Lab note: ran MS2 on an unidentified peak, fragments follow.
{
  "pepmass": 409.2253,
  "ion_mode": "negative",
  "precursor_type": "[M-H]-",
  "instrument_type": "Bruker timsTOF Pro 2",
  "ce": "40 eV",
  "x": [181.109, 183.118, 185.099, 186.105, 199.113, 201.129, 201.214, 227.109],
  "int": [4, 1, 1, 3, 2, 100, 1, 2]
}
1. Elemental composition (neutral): C23H30N4O3
2. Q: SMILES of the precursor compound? COCc1nc2n(n1)CC(NC(=O)C1CC13CCOc1ccc(C(C)C)cc13)CC2
